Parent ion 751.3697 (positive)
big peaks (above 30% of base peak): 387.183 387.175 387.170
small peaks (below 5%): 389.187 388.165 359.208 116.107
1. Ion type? [2M+Na]+
2. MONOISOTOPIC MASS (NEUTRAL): 364.1899
3. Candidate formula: C21H24N4O2
4. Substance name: 4-{[3-(2,3-dihydro-1H-indole-1-carbonyl)pyridin-2-yl]amino}-1-(propan-2-yl)pyrrolidin-2-one
5. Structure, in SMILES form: CC(C)N1CC(Nc2ncccc2C(=O)N2CCc3ccccc32)CC1=O
6. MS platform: Bruker timsTOF Pro 2
7. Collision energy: 40 eV
8. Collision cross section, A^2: 267.5
